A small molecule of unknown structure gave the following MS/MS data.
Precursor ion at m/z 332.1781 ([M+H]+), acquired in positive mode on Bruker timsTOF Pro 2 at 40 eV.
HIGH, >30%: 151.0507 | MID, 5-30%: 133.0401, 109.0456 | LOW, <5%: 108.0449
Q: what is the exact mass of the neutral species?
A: 331.1696
Q: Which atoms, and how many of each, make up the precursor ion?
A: C18H23FN3O2+
Q: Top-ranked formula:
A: C18H22FN3O2
Q: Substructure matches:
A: urea, benzene ring, pyridine, aryl fluoride
Q: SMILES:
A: CCCOc1ccc(CNC(=O)N(C)Cc2ccc(F)cc2)cn1
